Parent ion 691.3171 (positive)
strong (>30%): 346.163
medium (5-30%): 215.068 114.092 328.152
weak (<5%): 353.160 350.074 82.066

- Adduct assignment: [2M+H]+
- What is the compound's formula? C17H22F3NO3
- Can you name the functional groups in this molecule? amide; alcohol; methoxy; benzene ring; pyrrolidine; trifluoromethyl
- SMILES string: FC(F)(F)C(C)(C)c1ccc(C(=O)N2CC(OC)CC2CO)cc1
- Which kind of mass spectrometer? Bruker timsTOF Pro 2
- Energy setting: 20/40/60 eV combined
- CCS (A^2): 249.0
